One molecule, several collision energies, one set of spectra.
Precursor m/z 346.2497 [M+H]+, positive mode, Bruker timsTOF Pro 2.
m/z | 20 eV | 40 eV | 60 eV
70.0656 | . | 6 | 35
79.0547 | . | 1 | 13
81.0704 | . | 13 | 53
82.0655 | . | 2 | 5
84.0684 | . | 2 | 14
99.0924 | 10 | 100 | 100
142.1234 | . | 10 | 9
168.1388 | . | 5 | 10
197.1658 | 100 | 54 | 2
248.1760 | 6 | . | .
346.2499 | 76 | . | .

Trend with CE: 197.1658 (C11H21N2O+) dominant early, 99.0924 (C5H11N2+) dominant late.
Fragments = 197.1658 C11H21N2O+, 168.1388 C10H18NO+, 99.0924 C5H11N2+, 84.0684 C4H8N2+, 81.0704 C6H9+, 79.0547 C6H7+, 70.0656 C4H8N+
Formula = C20H31N3O2
Smiles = Cc1ccccc1NC(=O)CCN1CCN(C(=O)CCC(C)C)CC1
